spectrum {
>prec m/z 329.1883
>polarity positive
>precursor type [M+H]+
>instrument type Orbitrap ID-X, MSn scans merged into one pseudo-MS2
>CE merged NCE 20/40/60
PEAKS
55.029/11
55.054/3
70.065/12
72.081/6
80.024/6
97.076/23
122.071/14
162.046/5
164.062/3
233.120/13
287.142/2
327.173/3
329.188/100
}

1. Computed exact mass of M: 328.1812
2. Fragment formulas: 72.081 C4H10N+, 70.065 C4H8N+, 55.054 C4H7+
3. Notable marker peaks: 70.065 = pyrrolinium (proline/pyrrolidine immonium)
4. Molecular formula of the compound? C17H21FN6
5. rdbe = 10
6. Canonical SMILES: c1cc(F)ccc1Nc1nc(N2CCCC2)nc(N2CCCC2)n1
